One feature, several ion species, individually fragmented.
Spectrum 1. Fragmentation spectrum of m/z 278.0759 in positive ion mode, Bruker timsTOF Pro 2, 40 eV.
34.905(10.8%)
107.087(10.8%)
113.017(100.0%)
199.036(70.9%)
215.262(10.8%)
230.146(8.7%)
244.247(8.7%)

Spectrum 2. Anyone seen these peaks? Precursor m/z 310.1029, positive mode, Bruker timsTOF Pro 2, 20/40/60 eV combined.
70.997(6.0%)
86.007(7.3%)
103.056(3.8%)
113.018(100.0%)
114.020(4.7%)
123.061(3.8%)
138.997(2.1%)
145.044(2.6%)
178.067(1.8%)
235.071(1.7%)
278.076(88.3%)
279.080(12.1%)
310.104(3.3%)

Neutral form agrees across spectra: 309.0948 from 278.0759 as [M+H-CH3OH]+, 309.0956 from 310.1029 as [M+H]+.
{"formula": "C14H16FN3O2S", "fragments": "from the [M+H-CH3OH]+ precursor, 113.017 C4H5N2S+", "smiles": "COCc1csc(NC(=O)NCCc2ccccc2F)n1"}
